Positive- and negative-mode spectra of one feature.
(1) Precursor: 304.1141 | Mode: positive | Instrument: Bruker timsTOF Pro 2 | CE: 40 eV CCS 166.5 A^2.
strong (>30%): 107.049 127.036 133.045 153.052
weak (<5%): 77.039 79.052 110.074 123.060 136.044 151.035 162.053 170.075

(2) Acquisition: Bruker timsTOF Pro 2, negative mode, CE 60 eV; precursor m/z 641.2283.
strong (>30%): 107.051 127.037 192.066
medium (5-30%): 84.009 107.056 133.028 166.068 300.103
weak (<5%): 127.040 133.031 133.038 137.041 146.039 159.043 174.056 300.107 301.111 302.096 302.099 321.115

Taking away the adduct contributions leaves 321.1174 from 304.1141 as [M+H-H2O]+, 321.1178 from 641.2283 as [2M-H]-.
formula: C17H17F2NO3
fragments: from the [M+H-H2O]+ precursor, 153.052 C9H7F2+; 151.035 C9H5F2+; 133.045 C9H6F+; 127.036 C7H5F2+; 107.049 C7H7O+
smiles: O=C(Cc1cccc(O)c1)NCC(O)Cc1ccc(F)cc1F
